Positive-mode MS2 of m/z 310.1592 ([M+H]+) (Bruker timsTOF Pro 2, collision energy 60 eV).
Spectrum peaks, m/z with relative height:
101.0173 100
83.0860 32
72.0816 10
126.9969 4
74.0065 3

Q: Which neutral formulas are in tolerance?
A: C23H19N (+0.6 ppm), C15H23N3O2S (+2.7 ppm), C11H23N3O7 (-5.4 ppm); 26 CHNOPSFCl formulas within 10 ppm
Q: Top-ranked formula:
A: C15H23N3O2S
Q: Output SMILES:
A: CC(C)C(NC(=O)C1CCCCC1)C(=O)Nc1nccs1
